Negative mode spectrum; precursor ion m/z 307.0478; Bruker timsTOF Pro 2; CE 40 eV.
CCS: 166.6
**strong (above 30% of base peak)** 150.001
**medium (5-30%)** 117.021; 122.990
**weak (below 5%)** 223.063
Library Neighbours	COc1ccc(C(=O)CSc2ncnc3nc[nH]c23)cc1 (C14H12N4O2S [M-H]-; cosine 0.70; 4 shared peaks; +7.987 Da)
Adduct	[M-H]-
Neutral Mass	308.0543
Formula	C13H10F2N4OS
Smiles	FC(F)Oc1ccc(CSc2ncnc3[nH]cnc23)cc1
